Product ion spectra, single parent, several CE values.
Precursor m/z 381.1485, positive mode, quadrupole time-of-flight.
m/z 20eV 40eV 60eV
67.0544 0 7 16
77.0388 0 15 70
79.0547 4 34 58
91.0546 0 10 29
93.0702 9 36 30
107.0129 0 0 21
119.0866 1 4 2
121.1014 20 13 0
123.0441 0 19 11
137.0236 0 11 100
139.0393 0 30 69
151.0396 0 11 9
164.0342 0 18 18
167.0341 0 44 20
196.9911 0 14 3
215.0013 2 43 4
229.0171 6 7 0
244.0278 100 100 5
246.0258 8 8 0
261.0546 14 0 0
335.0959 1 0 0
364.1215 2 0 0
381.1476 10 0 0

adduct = [M+H]+
fragments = 244.0278 C9H10NO5S+; 215.0013 C8H7O5S+; 196.9911 C8H5O4S+; 121.1014 C9H13+; 93.0702 C7H9+; 91.0546 C7H7+; 79.0547 C6H7+; 77.0388 C6H5+
formula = C18H24N2O5S
smiles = COc1ccc(S(N)(=O)=O)c(OC)c1C(=O)N1CC2(CCC2)C1C1CC1
